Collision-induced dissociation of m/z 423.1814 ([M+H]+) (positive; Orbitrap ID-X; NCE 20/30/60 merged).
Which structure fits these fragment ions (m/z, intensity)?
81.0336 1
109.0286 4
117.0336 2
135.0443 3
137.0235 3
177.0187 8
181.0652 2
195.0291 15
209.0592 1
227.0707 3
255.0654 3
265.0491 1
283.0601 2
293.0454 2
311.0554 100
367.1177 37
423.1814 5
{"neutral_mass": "422.1729", "precursor_ion": "C25H27O6+", "fragments": "367.1177 C21H19O6+; 311.0554 C17H11O6+; 109.0286 C6H5O2+", "neutral_losses": "C4H8 (butene) to 367.1177", "formula": "C25H26O6", "rdbe": "13", "class": "Phenylpropanoids and polyketides > Isoflavonoids > Isoflavans", "np_class": "Shikimates and Phenylpropanoids > Isoflavonoids > Isoflavones", "groups": "phenol, benzene ring, prenyl", "smiles": "CC(C)=CCc1c(O)c(CC=C(C)C)c2occ(-c3ccc(O)c(O)c3)c(=O)c2c1O", "name": "6,8-Diprenylorobol"}
